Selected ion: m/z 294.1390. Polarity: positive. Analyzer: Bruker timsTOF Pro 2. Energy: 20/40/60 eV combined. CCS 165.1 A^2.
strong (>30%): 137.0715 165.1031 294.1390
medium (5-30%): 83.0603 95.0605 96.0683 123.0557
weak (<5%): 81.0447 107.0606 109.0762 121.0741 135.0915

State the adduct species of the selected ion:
[M+H]+
Molecule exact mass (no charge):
293.1310
Formula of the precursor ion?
C13H20N5OS+
Which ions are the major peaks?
165.1031 C9H13N2O+, 137.0715 C7H9N2O+, 96.0683 C5H8N2+, 95.0605 C5H7N2+, 83.0603 C4H7N2+
Any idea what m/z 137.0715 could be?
C7H9N2O+
How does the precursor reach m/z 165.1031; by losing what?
C4H7N3S
Elemental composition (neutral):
C13H19N5OS
rdbe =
7
What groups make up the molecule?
aniline nitrogen; imidazole
Any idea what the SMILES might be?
CCc1nsc(NC2CCCOC2c2nccn2C)n1
Any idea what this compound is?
3-ethyl-N-[(2S,3S)-2-(1-methyl-1H-imidazol-2-yl)oxan-3-yl]-1,2,4-thiadiazol-5-amine
